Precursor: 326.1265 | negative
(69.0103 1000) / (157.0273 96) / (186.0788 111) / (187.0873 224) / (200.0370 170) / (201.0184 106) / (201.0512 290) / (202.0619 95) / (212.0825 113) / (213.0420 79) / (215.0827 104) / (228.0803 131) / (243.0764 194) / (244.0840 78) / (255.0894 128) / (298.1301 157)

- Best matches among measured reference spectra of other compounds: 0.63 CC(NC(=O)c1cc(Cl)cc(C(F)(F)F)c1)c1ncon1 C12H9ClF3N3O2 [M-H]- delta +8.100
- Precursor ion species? [M-H]-
- Neutral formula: C16H17N5O3
- Elemental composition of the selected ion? C16H16N5O3-
- Determine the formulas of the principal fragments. 298.1301 C15H16N5O2-, 187.0873 C11H11N2O-, 69.0103 C2HN2O-
- Which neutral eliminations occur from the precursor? CO (carbon monoxide) to 298.1301
- Structure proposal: CN(Cc1ncon1)C(=O)c1ccc2c(c1)[nH]c(=O)n2CC1CC1
- Instrument: Bruker timsTOF Pro 2
- CE: 40 eV
- CCS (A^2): 185.3
